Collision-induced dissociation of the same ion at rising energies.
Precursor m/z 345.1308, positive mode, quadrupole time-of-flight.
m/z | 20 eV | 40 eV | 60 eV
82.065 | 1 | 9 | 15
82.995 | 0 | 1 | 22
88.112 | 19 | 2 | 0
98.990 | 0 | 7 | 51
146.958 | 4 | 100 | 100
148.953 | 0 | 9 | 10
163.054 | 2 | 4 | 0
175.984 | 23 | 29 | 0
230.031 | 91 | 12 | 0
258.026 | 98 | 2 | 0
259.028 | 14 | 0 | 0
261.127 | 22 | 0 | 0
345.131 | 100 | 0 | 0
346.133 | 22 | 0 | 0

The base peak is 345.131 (C15H25N2O3S2+) when the collision energy is low and 146.958 (C4H3O2S2+) when it is high.
What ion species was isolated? [M+H]+. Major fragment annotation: 261.127 C11H21N2O3S+, 258.026 C10H12NO3S2+, 230.031 C9H12NO2S2+, 175.984 C5H6NO2S2+, 146.958 C4H3O2S2+, 88.112 C5H14N+, 82.995 C4H3S+, 82.065 C5H8N+. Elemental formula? C15H24N2O3S2. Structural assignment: CCC(CC)NC(=O)C1CCN(S(=O)(=O)c2cccs2)CC1. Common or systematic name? N-(pentan-3-yl)-1-(thiophene-2-sulfonyl)piperidine-4-carboxamide.
